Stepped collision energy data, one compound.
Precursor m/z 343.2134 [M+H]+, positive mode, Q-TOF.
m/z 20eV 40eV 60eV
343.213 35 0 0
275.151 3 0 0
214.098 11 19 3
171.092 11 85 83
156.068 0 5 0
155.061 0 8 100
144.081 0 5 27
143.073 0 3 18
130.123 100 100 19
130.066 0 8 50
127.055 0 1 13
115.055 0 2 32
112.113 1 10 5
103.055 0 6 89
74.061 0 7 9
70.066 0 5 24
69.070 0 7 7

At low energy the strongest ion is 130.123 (C7H16NO+), but at high energy 155.061 (C10H7N2+) outgrows it.
{"fragments": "214.098 C12H12N3O+; 171.092 C11H11N2+; 155.061 C10H7N2+; 130.123 C7H16NO+; 112.113 C7H14N+; 70.066 C4H8N+", "formula": "C19H26N4O2", "smiles": "CCC1(C)CN(C(=O)NCc2cccc(-c3cnn(C)c3)c2)CCO1"}
